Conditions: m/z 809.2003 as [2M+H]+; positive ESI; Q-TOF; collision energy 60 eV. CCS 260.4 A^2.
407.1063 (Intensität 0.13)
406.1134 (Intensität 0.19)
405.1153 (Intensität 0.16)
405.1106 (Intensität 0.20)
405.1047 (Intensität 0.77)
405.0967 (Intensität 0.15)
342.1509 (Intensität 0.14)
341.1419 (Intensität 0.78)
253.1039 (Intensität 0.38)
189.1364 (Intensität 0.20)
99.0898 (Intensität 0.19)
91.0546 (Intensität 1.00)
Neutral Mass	404.0977
Formula	C18H20N4O3S2
Diagnostic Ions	91.0546 = benzyl/tropylium
Groups	tertiary amine; sulfonamide; benzene ring; piperazine; thiophene; pyrimidine
Smiles	O=c1[nH]c(CN2CCN(S(=O)(=O)Cc3ccccc3)CC2)nc2ccsc12
